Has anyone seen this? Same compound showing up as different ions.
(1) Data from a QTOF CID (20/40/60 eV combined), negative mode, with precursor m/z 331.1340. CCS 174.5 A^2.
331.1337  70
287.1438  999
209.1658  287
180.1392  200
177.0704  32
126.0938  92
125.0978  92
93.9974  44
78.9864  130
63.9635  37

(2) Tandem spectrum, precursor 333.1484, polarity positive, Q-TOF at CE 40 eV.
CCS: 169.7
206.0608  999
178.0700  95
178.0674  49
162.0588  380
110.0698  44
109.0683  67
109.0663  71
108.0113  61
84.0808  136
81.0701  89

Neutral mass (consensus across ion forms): 332.1413 from 331.1340 as [M-H]-; 332.1411 from 333.1484 as [M+H]+
FORMULA	C14H24N2O5S
FRAGMENTS	from the [M-H]- precursor, 287.1438 C13H23N2O3S-, 209.1658 C12H21N2O-, 180.1392 C11H18NO-, 126.0938 C7H12NO-, 78.9864 CH3O2S-
SMILES	CS(=O)(=O)N1CCC(NC(=O)C2(C(=O)O)CCCCC2)CC1
